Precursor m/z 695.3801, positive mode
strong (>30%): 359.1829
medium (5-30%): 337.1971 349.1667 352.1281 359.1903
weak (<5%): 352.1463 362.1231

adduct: [2M+Na]+
formula: C20H24N4O
fragments: 359.1829 C20H24N4NaO+
instrument: Bruker timsTOF Pro 2
collision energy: 20 eV
ccs: 252.5
